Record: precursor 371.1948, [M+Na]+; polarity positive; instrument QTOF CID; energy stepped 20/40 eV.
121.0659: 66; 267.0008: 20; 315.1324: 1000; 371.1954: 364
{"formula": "C19H28N2O4", "precursor_ion": "C19H28N2NaO4+", "fragments": "315.1324 C15H20N2NaO4+; 121.0659 C8H9O+", "neutral_losses": "C4H8 (butene) to 315.1324", "diagnostic_ions": "121.0659 = methoxybenzyl", "rdbe": "7", "smiles": "COc1ccc(CNC(=O)N2CCC(C(=O)OC(C)(C)C)CC2)cc1"}
